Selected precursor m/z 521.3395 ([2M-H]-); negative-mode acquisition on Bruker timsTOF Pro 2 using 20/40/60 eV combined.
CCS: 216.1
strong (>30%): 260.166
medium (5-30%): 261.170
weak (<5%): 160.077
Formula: C16H23NO2
Precursor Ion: C32H45N2O4-
Smiles: Oc1ccc2c(c1)C(NC1CCCCC1O)CCC2
